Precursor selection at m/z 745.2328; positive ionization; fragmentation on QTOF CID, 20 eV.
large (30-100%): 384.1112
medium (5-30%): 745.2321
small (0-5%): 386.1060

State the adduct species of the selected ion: [2M+Na]+
Molecular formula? C16H19N5O3S
What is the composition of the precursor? C32H38N10NaO6S2+
